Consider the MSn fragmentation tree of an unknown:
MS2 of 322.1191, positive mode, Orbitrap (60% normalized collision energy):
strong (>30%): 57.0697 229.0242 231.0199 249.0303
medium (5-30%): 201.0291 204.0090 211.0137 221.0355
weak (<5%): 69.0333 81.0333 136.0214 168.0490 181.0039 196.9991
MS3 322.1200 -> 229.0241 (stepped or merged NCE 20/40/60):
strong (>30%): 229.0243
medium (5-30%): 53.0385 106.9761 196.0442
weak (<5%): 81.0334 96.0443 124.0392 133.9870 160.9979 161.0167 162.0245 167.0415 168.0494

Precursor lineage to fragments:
C13H19F3N3OS+ -(C4H12FN)-> C9H7F2N2OS+
Adduct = [M+H]+
Formula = C13H18F3N3OS
Smiles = CC(C)(C)NC(=O)C1CCN(c2nc(C(F)(F)F)cs2)C1
